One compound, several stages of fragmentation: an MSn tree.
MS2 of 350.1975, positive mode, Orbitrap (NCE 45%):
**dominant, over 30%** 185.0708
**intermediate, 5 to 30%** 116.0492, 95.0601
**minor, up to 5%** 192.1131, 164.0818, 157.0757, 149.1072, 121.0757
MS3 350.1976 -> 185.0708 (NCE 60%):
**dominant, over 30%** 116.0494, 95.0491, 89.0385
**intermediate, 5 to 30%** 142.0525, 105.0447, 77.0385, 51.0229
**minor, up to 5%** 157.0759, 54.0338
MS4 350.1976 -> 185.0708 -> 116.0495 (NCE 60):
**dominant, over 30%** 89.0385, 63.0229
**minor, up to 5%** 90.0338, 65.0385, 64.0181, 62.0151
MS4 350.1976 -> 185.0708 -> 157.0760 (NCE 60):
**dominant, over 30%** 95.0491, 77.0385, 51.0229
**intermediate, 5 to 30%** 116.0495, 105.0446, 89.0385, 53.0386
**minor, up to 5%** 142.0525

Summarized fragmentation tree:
C20H24N5O+ -(C9H15N3)-> C11H9N2O+ -(C3H3NO)-> C8H6N+
C20H24N5O+ -(C9H15N3)-> C11H9N2O+ -(CO)-> C10H9N2+
1. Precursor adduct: [M+H]+
2. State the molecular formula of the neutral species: C20H23N5O
3. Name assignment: 4-(1-methyl-1H-pyrazol-5-yl)-1-(1-methyl-3-phenyl-1H-pyrazole-5-carbonyl)piperidine
4. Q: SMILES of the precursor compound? Cn1nc(-c2ccccc2)cc1C(=O)N1CCC(c2ccnn2C)CC1
